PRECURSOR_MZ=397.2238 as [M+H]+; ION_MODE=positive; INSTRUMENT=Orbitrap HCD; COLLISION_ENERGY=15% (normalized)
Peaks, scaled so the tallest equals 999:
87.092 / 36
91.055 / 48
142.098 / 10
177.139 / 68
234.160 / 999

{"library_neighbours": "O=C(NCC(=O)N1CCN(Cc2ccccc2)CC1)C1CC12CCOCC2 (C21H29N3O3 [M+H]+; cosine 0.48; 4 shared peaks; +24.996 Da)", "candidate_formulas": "C22H28N4O3 (+1.0 ppm), C10H28F4N10S (+2.5 ppm), C17H28F4N4O2 (+4.3 ppm), C13H33N8O2PS (-4.9 ppm); 34 CHNOPSFCl formulas within 5 ppm", "formula": "C22H28N4O3", "fragments": "234.160 C13H20N3O+, 177.139 C11H17N2+, 91.055 C7H7+, 87.092 C4H11N2+", "diagnostic_ions": "91.055 = benzyl/tropylium", "smiles": "COc1cccc(CNC(=O)N2CCN(C(=O)N(C)Cc3ccccc3)CC2)c1"}
